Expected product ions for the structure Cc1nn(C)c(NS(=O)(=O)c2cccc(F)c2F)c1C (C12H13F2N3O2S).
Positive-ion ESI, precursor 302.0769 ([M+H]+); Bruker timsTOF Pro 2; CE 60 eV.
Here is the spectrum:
moz:124.087 h:100
moz:83.061 h:19
moz:97.077 h:11
moz:107.061 h:10
moz:80.050 h:4
moz:95.061 h:2
CCS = 159.1
